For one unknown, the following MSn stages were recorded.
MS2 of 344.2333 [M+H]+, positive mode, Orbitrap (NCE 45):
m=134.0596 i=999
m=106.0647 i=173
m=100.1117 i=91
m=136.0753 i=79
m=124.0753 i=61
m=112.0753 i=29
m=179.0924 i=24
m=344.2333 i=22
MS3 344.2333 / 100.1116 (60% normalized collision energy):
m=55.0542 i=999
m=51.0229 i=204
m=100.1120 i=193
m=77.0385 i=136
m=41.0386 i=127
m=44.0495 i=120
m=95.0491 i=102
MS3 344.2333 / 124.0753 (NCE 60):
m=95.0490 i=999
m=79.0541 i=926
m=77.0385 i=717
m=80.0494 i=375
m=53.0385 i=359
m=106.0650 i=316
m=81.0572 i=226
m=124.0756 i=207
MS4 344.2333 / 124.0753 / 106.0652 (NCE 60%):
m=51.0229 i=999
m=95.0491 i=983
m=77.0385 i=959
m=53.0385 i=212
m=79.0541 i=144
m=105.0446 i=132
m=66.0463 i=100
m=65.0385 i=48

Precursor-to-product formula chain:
C20H30N3O2+, minus C14H16N2O2 gives C6H14N+
C20H30N3O2+, minus C13H20N2O gives C7H10NO+, minus H2O gives C7H8N+
State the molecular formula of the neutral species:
C20H29N3O2
SMILES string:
Cc1ccc(C(=O)N2CCC(C(=O)N3CCC(C)CC3)CC2)c(C)n1
What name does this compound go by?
2,6-dimethyl-3-[4-(4-methylpiperidine-1-carbonyl)piperidine-1-carbonyl]pyridine
